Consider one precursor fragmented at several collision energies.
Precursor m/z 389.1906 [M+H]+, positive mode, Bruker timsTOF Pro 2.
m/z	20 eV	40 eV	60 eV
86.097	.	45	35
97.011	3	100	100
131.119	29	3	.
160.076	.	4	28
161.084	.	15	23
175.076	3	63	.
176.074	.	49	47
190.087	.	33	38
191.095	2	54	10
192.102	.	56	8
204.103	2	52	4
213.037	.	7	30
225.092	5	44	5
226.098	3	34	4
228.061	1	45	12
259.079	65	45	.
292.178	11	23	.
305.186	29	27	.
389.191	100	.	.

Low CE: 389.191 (C21H29N2O3S+) most intense. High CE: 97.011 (C5H5S+) most intense.
1. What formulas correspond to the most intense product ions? 305.186 C17H25N2O3+; 292.178 C16H24N2O3+; 259.079 C15H15O2S+; 228.061 C14H12OS+; 213.037 C13H9OS+; 204.103 C12H14NO2+; 192.102 C11H14NO2+; 191.095 C11H13NO2+
2. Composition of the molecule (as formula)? C21H28N2O3S
3. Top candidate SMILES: COc1cc2c(cc1OC)C(c1cccs1)N(CC(=O)NCC(C)C)CC2
